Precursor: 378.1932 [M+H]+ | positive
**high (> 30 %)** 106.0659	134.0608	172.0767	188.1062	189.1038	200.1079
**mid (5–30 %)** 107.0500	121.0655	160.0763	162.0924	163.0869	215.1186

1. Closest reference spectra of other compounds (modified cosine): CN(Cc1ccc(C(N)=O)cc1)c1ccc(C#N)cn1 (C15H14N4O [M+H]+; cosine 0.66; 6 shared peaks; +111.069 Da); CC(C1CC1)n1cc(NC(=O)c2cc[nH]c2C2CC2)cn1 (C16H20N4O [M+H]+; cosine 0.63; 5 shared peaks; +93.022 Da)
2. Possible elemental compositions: C16H26F3N5S (-0.5 ppm), C15H28ClF4N3O (+0.6 ppm), C21H23N5O2 (+2.0 ppm), C17H31NO6S (-3.4 ppm), C11H29F2N7OS2 (+4.3 ppm); 60 CHNOPSFCl formulas within 10 ppm
3. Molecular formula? C21H23N5O2
4. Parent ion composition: C21H24N5O2+
5. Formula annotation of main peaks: 172.0767 C11H10NO+; 134.0608 C8H8NO+; 106.0659 C7H8N+
6. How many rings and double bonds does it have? 13
7. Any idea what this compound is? 1-{3-[4-(4-ethoxyphenyl)-1H-1,2,3-triazol-1-yl]azetidin-1-yl}-3-(pyridin-3-yl)propan-1-one
8. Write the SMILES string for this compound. C(=O)(CCc1cccnc1)N1CC(n2cc(-c3ccc(OCC)cc3)nn2)C1
9. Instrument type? Bruker timsTOF Pro 2
10. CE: 40 eV
11. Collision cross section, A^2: 193.8
